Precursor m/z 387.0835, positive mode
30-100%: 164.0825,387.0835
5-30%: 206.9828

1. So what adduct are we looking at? [M+H]+
2. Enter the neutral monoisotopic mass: 386.0757
3. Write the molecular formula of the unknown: C16H14ClF3N4O2
4. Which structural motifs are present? amide; lactam; benzene ring; pyrazole; trifluoromethyl; aryl chloride
5. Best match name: 2-chloro-N-[1-(1-methyl-1H-pyrazol-4-yl)-2-oxopyrrolidin-3-yl]-4-(trifluoromethyl)benzamide
6. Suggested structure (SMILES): Cn1cc(N2CCC(NC(=O)c3ccc(C(F)(F)F)cc3Cl)C2=O)cn1
7. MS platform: Bruker timsTOF Pro 2
8. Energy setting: 20 eV
9. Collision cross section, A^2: 186.5
